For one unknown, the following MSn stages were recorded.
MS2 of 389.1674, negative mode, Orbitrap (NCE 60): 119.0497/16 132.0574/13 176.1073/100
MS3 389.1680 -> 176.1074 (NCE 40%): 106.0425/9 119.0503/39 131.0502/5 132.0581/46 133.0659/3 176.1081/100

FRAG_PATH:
C21H23F2N2O3- -(C10H9F2NO2)-> C11H14NO-
Adduct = [M-H]-
Formula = C21H24F2N2O3
Name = N-{1-[3-(difluoromethoxy)phenyl]ethyl}-4-(4-hydroxyphenyl)piperidine-1-carboxamide
Smiles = CC(NC(=O)N1CCC(c2ccc(O)cc2)CC1)c1cccc(OC(F)F)c1
